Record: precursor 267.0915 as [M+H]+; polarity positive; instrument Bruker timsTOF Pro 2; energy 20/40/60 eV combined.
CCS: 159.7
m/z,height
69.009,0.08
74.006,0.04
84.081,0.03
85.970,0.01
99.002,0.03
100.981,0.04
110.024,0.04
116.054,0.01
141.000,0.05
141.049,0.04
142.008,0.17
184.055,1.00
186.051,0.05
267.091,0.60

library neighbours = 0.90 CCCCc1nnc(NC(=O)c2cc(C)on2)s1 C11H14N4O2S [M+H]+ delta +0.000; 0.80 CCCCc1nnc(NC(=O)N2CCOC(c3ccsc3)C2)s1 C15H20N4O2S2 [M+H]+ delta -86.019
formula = C11H14N4O2S
precursor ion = C11H15N4O2S+
rdbe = 7
smiles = Cc1cc(C(=O)Nc2nnc(CC(C)C)s2)no1
